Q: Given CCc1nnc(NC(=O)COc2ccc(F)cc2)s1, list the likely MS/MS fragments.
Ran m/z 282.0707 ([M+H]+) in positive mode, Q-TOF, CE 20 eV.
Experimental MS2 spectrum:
282.071:100[C12H13FN3O2S+] 171.047:61 142.044:23 129.036:21 130.044:20[C4H8N3S+] 170.039:4[C6H8N3OS+] 125.040:4[C7H6FO+] 116.004:4 131.040:3 173.043:3
